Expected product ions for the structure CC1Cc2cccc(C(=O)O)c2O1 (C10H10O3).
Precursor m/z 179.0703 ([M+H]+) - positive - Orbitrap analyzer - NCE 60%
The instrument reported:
[
(77.0383,24%) C6H5+
(79.0539,100%) C6H7+
(95.0489,87%) C6H7O+
(103.0540,57%) C8H7+
(105.0333,44%) C7H5O+
(105.0696,35%) C8H9+
(115.0540,22%) C9H7+
(151.0390,46%) C8H7O3+
]
